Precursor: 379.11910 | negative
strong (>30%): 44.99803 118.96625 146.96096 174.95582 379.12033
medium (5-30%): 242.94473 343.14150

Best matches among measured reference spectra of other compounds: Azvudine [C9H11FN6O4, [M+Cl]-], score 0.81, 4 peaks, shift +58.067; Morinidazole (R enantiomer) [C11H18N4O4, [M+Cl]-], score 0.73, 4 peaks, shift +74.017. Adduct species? [M+Cl]-. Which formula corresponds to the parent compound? C17H20N4O4. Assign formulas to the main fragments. 343.14150 C17H19N4O4-. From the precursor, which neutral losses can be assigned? ClH (hydrogen chloride) to 343.14150. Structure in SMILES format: COc1cc(C(=O)NC2CN(c3cnccn3)C2)cc(OC)c1OC. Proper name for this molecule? 3,4,5-trimethoxy-N-[1-(pyrazin-2-yl)azetidin-3-yl]benzamide. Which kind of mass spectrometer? Orbitrap ID-X, MSn scans merged into one pseudo-MS2. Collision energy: stepped or merged NCE 15/20/40/60.
